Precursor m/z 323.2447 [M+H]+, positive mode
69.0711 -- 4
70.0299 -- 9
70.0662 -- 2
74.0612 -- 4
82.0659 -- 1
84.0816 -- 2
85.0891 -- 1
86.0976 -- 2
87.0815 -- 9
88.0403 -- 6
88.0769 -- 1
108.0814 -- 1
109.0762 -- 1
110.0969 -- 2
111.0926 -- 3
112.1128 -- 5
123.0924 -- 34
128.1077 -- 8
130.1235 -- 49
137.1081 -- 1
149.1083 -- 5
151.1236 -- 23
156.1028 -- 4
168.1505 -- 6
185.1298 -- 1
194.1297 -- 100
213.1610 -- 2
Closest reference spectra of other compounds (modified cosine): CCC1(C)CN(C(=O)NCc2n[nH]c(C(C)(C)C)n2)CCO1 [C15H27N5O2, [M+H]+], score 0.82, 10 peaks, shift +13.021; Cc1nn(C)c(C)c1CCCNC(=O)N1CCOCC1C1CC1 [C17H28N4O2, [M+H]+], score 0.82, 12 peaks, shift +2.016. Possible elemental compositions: C17H30N4O2 (+1.7 ppm), C14H31FN4O3 (-1.8 ppm), C15H35N2O3P (-3.4 ppm), C16H35ClN2O2 (-4.0 ppm), C12H28F2N8 (-9.5 ppm); 11 CHNOPSFCl formulas within 10 ppm. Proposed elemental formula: C17H30N4O2. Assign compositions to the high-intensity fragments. 194.1297 C10H16N3O+, 151.1236 C9H15N2+, 130.1235 C7H16NO+, 128.1077 C7H14NO+, 123.0924 C7H11N2+, 88.0403 C3H6NO2+, 87.0815 C5H11O+, 70.0299 C3H4NO+. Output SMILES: C(CCc1c(C)nn(C)c1C)NC(=O)N1CCOC(C)(CC)C1. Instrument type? Bruker timsTOF Pro 2. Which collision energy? 40 eV. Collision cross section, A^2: 180.7.
